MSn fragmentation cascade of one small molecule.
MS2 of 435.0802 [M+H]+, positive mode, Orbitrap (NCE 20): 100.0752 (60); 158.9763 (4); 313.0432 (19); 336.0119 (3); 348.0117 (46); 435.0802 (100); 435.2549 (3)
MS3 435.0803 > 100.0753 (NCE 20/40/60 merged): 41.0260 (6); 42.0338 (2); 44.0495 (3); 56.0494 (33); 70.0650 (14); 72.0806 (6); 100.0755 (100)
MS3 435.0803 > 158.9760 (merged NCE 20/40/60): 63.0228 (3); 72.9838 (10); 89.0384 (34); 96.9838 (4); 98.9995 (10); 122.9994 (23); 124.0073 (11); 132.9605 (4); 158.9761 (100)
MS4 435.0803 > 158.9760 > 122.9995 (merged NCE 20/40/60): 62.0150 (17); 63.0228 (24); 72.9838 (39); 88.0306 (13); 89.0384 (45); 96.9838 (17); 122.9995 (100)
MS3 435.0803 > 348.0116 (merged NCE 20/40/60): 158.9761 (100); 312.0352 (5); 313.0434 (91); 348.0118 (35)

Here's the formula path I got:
C20H21Cl2N4OS+ -(C15H11Cl2N3S)-> C5H10NO+
C20H21Cl2N4OS+ -(C13H16N4OS)-> C7H5Cl2+ -(ClH)-> C7H4Cl+
C20H21Cl2N4OS+ -(C4H9NO)-> C16H12Cl2N3S+
Formula	C20H20Cl2N4OS
Smiles	Clc1cccc(Cl)c1CSc1nnc(CN2CCOCC2)n1-c1ccccc1
